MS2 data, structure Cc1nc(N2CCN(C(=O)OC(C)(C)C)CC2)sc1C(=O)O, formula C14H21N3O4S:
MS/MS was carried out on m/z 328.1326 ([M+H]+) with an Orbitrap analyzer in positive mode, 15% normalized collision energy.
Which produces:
57.0697 , 6 "C4H9+"
228.0799 , 21 "C9H14N3O2S+"
272.0695 , 100 "C10H14N3O4S+"
